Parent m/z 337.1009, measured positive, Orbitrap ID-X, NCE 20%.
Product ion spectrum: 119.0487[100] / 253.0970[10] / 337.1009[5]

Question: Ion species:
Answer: [M+H]+
Question: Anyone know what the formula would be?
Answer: C19H16N2O2S
Question: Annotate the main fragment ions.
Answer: 253.0970 C15H13N2O2+; 119.0487 C8H7O+
Question: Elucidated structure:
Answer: Cc1cccc(C(=O)N2N=C(c3ccco3)CC2c2cccs2)c1
